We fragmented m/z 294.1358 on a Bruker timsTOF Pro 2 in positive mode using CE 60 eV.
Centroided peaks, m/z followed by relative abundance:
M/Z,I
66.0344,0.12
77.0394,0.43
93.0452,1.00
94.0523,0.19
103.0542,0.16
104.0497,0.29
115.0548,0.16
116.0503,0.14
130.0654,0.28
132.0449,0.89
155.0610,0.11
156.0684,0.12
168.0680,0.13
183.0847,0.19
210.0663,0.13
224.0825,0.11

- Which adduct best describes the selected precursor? [M+H]+
- So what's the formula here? C16H15N5O
- Structure, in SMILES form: Cc1cnc(C(=O)Nc2cccc(Cn3ccnc3)c2)cn1
